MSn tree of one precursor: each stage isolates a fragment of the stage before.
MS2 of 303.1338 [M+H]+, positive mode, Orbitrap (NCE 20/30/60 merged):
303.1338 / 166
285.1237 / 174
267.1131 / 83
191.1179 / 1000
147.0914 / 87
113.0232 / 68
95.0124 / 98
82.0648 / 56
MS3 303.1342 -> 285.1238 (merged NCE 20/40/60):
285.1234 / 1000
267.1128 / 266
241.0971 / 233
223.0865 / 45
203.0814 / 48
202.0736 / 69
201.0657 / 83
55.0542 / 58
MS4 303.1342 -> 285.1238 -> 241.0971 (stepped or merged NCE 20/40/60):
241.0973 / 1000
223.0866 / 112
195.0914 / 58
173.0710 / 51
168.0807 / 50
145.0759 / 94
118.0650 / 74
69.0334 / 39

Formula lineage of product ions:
C16H19N2O4+ -(H2O)-> C16H17N2O3+ -(C2H4O)-> C14H13N2O2+
Elemental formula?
C16H18N2O4
Structure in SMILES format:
O=C1CCCCN1c1cccc(NC(=O)C2(C(=O)O)CC2)c1
